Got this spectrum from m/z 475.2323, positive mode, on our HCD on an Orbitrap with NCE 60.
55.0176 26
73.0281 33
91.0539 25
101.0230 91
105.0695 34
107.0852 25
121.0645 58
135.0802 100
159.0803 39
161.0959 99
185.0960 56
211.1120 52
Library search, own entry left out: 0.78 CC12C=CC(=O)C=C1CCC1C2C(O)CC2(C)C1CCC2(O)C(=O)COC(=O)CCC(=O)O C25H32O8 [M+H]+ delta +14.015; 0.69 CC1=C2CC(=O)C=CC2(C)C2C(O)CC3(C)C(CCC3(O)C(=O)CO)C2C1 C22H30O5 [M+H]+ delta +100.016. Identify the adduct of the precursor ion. [M+H]+. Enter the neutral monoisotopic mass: 474.2254. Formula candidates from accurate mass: C26H34O8 (-0.7 ppm), C22H45Cl2O2PS (-1.0 ppm), C18H32FN8O4P (-3.8 ppm); 99 CHNOPSFCl formulas within 5 ppm. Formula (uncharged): C26H34O8. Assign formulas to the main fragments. 161.0959 C11H13O+; 135.0802 C9H11O+; 101.0230 C4H5O3+. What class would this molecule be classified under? Steroids and steroid derivatives / Pregnane steroids. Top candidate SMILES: CC1CC2C(C(O)CC3(C)C2CCC3(O)C(=O)COC(=O)CCC(=O)O)C2(C)C=CC(=O)C=C12. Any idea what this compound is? Methylprednisolone hemisuccinate.
